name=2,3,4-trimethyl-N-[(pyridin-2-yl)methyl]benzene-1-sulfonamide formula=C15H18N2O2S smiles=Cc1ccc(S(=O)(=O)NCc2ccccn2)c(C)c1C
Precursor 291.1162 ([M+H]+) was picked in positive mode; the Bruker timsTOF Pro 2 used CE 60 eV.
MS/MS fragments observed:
1) 119.0857:29
2) 117.0699:18
3) 115.0543:14
4) 104.0620:28
5) 103.0542:22
6) 92.0494:10
7) 91.0542:100
8) 77.0385:34
